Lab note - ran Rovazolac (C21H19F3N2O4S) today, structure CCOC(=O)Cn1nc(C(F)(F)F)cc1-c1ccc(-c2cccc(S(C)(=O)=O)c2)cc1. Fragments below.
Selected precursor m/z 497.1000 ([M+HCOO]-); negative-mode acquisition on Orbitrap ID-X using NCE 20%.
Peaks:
| m/z | rel. int. |
|---|---|
| 44.998 | 999 |
| 405.052 | 770 |
| 451.094 | 200 |
